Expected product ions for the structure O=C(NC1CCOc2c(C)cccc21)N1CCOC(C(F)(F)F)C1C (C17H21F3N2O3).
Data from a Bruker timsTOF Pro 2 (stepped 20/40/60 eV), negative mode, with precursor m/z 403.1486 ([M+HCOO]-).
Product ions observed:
intense (above 30% of base peak): 98.0598; 132.0455; 168.0619 | faint (below 5%): 128.0417
Collision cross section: 280.5
